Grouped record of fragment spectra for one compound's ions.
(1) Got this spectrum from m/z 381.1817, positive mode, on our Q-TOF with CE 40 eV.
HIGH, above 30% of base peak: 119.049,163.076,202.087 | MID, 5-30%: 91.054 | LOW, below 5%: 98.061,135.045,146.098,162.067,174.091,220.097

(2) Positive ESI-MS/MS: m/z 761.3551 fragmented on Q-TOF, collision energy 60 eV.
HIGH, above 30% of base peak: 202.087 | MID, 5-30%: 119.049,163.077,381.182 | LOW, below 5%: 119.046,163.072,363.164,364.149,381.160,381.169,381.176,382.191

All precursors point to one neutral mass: 380.1744 from 381.1817 as [M+H]+, 380.1739 from 761.3551 as [2M+H]+.
What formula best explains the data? C22H24N2O4
Major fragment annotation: from the [2M+H]+ precursor, 381.182 C22H25N2O4+; 202.087 C12H12NO2+; 163.077 C10H11O2+; 119.049 C8H7O+
Compound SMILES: O=C(NCCc1ccc2c(c1)OCCO2)c1cccc(CN2CCCC2=O)c1
